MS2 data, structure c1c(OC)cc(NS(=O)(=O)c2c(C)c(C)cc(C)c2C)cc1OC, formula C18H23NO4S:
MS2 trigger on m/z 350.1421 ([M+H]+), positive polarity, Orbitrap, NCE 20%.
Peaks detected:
         n    Ion m/z      I [%]        ion
         1   350.1413        100 C18H24NO4S+
         2   153.0781         29  C8H11NO2+
         3   152.0703         20  C8H10NO2+
         4   286.1800         17
         5   195.0649         10
         6   133.1011          6    C10H13+
         7   151.1114          4
         8   168.0654          4
